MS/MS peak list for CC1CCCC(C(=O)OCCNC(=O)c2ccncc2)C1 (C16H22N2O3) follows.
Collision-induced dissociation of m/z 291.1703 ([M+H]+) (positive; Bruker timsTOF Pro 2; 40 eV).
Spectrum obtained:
strong (>30%): 121.077 [C7H9N2+] 149.072 [C8H9N2O+]
medium (5-30%): 78.034 [C5H4N+] 79.042 [C5H5N+] 80.049 [C5H6N+] 94.065 [C6H8N+] 97.101 [C7H13+] 106.029 [C6H4NO+] 123.056 [C6H7N2O+] 124.040 [C6H6NO2+] 167.082 [C8H11N2O2+] 169.123 [C10H17O2+]
weak (<5%): 73.029 [C3H5O2+] 93.057 [C6H7N+] 96.045 [C5H6NO+] 107.086 [C8H11+] 122.060 [C7H8NO+] 291.171 [C16H23N2O3+]
CCS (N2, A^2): 180.7
